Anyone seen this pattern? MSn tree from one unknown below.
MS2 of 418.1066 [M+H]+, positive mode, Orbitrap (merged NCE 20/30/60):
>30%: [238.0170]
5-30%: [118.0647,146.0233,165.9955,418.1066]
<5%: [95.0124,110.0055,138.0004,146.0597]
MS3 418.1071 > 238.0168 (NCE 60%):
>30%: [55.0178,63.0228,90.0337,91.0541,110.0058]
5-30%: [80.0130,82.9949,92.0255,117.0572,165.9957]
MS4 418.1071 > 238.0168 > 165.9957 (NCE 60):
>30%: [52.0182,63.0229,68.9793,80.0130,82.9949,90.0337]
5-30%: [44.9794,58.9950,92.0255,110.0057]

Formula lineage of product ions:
C19H20N3O6S+ -(C9H12N2O2)-> C10H8NO4S+ -(C3H4O2)-> C7H4NO2S+
Which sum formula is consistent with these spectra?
C19H19N3O6S
Molecular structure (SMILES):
O=C(c1cccc(N2C(=O)CCS2(=O)=O)c1)N1CCN(C(=O)c2ccco2)CC1
Compound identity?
2-(3-{[4-(2-furoyl)-1-piperazinyl]carbonyl}phenyl)-3-isothiazolidinone 1,1-dioxide
